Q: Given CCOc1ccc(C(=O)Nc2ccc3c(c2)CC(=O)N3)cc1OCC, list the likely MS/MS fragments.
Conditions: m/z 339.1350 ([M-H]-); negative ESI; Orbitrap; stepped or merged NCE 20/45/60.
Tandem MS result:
s >30%: 146.0484; 173.0356; 281.0568; 339.1347
m 5-30%: 105.0219; 280.0492; 295.0726; 309.0888; 310.0961
w <5%: 81.0346; 107.0138; 209.0728; 210.0555
